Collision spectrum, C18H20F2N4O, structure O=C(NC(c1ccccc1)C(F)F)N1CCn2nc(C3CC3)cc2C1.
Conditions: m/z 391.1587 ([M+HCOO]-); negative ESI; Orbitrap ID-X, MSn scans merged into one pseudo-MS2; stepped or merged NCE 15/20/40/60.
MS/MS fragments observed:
<mz_values>41.998 107.061 162.036 162.103 182.042 323.035 325.147 345.153</mz_values>
<intensity_values>88 128 181 337 129 106 158 999</intensity_values>
